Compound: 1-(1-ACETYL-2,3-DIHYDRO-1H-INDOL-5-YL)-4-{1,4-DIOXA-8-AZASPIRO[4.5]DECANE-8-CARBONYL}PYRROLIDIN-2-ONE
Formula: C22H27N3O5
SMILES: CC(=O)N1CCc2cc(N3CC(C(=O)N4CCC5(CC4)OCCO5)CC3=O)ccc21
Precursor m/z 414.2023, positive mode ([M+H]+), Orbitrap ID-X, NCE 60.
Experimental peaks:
83.049 13 C5H7O+
120.081 5 C8H10N+
127.039 2 C6H7O3+
147.092 24 C9H11N2+
189.102 100 C11H13N2O+
226.108 5 C11H16NO4+
